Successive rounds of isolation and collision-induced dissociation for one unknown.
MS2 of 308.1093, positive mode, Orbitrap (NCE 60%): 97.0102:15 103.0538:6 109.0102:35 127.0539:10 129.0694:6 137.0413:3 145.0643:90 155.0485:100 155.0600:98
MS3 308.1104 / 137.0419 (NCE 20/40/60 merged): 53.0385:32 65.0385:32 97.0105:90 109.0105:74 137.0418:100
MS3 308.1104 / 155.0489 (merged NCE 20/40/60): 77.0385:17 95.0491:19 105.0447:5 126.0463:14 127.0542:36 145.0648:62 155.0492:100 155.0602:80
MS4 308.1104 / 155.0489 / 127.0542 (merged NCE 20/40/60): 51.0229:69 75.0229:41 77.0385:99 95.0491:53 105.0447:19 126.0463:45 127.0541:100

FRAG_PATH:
C19H18NOS+, minus C11H9NO gives C8H9S+
C19H18NOS+, minus C8H11NS gives C11H7O+, minus CO gives C10H7+
Which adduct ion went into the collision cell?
[M+H]+
Give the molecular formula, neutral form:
C19H17NOS
Any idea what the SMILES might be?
O=C(NCC1(c2cccs2)CC1)c1cccc2ccccc12
